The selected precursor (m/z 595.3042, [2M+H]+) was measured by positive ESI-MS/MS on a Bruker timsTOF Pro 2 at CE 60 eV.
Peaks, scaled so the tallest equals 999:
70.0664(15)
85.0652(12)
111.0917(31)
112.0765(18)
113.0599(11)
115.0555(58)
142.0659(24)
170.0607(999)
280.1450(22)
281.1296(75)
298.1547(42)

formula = C17H19N3O2
fragments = 298.1547 C17H20N3O2+, 281.1296 C17H17N2O2+, 170.0607 C11H8NO+, 115.0555 C9H7+, 111.0917 C6H11N2+
smiles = CC1NC(=O)CCC1NC(=O)c1ccc(C2(C#N)CC2)cc1
